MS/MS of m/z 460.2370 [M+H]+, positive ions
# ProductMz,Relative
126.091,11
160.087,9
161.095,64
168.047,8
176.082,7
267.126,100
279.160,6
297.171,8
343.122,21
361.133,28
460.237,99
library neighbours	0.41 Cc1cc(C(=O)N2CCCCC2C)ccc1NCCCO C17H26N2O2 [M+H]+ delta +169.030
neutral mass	459.2304
formula	C23H33N5O3S
precursor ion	C23H34N5O3S+
groups	amide; sulfonamide; pyridine; piperidine; piperazine
smiles	Cc1c(C(=O)N2CCC(C)CC2)c(S(=O)(=O)N2CCN(c3ccccn3)CC2)c(C)n1C
name	1-(PYRIDIN-2-YL)-4-{[1,2,5-TRIMETHYL-4-(4-METHYLPIPERIDINE-1-CARBONYL)-1H-PYRROL-3-YL]SULFONYL}PIPERAZINE
instrument	Orbitrap ID-X
collision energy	20% (normalized)
